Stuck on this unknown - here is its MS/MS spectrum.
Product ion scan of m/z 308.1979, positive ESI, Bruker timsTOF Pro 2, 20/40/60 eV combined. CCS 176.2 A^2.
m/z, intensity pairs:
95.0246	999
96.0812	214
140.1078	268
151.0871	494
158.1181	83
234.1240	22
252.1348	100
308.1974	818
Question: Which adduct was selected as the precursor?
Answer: [M+H]+
Question: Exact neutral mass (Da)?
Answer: 307.1896
Question: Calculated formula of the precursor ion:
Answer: C16H26N3O3+
Question: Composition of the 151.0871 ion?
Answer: C8H11N2O+
Question: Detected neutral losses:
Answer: C4H8 (butene) to 252.1348
Question: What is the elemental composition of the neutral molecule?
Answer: C16H25N3O3
Question: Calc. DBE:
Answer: 6
Question: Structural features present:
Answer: carboxylic acid, amide, piperidine, pyrazole
Question: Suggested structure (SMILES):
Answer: CC(C)(C)n1cc(C(=O)N2CCCC(CCC(=O)O)C2)cn1
